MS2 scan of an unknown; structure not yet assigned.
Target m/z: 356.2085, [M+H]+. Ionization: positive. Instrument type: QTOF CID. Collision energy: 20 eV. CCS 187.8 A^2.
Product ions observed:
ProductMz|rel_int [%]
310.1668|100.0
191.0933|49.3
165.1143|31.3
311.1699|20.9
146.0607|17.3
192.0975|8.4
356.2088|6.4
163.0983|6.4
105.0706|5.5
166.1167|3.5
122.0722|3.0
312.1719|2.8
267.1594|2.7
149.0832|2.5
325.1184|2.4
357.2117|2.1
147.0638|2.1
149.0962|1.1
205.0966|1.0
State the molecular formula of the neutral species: C19H25N5O2. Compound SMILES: C1CN(C(=O)NCc2ccccc2COCC)CCN1c1ncccn1.
